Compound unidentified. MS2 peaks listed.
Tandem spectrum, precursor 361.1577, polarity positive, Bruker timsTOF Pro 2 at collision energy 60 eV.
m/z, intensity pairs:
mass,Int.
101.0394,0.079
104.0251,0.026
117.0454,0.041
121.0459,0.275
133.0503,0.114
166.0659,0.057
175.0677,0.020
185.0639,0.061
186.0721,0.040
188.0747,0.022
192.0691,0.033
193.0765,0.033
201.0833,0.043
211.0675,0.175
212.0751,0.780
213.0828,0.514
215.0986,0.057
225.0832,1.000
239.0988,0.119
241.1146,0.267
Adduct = [M+H]+
Formula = C20H17FN6
Smiles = N#Cc1nccc(N2CCC(c3nccc(-c4ccc(F)cc4)n3)CC2)n1
